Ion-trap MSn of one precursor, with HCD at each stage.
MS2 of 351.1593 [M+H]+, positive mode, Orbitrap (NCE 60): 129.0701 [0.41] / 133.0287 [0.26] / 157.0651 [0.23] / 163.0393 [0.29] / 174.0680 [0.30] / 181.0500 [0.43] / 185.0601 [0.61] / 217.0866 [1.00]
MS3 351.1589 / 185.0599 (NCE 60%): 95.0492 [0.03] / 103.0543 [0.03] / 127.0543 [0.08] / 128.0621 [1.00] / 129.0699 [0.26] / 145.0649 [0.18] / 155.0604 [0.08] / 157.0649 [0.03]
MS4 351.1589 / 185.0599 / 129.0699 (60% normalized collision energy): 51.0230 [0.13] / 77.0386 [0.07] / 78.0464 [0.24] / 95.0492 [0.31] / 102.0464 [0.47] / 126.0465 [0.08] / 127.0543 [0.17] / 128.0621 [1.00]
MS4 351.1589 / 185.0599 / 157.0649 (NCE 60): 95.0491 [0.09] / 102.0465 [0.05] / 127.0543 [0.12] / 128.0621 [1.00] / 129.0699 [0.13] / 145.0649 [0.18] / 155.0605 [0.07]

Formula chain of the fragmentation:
C22H23O4+, minus C10H14O2 gives C12H9O2+, minus C2O2 gives C10H9+
C22H23O4+, minus C10H14O2 gives C12H9O2+, minus CO gives C11H9O+
Which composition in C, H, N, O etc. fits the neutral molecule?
C22H22O4
Ontology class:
1-benzopyrans
Identify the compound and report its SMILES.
COc1ccc(C=CC(=O)c2ccc(OC)c3c2OC(C)(C)C=C3)cc1
Known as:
Millepachine
